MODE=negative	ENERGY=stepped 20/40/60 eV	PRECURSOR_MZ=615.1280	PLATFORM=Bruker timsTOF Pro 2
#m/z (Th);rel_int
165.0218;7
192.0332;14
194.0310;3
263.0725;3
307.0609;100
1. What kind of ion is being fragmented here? [2M-H]-
2. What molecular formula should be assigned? C13H13ClN4O3
3. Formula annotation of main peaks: 192.0332 C9H7ClN3-
4. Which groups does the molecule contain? carboxylic acid; amide; benzene ring; aryl chloride
5. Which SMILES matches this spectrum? CC(NC(=O)c1nn(-c2cccc(Cl)c2)nc1C)C(=O)O
6. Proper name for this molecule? (2S)-2-{[2-(3-chlorophenyl)-5-methyl-2H-1,2,3-triazol-4-yl]formamido}propanoic acid
